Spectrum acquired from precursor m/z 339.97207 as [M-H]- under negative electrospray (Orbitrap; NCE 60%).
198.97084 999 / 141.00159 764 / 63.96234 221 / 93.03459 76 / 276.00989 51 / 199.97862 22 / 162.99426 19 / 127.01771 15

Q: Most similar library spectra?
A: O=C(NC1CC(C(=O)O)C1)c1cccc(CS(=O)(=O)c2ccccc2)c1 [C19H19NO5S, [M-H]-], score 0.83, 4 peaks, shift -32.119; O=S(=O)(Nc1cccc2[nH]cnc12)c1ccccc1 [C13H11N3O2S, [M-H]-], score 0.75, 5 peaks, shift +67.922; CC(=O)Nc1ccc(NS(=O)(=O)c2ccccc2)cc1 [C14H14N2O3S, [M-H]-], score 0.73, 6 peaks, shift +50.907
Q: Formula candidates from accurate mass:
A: C16H4FNO5S (-0.2 ppm), C13H9Cl2N3O2S (+0.3 ppm), C11H8ClN5O2S2 (-4.2 ppm); 49 CHNOPSFCl formulas within 5 ppm
Q: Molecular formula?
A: C13H9Cl2N3O2S
Q: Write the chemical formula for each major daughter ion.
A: 198.97084 C7H3Cl2N3-; 141.00159 C6H5O2S-; 63.96234 O2S-
Q: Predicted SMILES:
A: O=S(=O)(Nc1nc2cc(Cl)c(Cl)cc2[nH]1)c1ccccc1
